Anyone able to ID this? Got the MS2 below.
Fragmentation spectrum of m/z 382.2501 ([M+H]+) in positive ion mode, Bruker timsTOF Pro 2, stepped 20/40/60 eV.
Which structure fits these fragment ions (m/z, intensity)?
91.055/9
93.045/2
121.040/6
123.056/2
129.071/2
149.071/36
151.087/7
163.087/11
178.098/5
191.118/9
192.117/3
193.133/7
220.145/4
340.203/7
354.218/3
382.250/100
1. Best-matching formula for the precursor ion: C23H32N3O2+
2. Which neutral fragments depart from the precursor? C3H6 (propene) to 340.203
3. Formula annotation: C23H31N3O2
4. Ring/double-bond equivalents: 10
5. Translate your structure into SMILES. CCCN(CC)c1ccc(C(=O)N2CCCC(CO)(c3ccccc3)C2)cn1
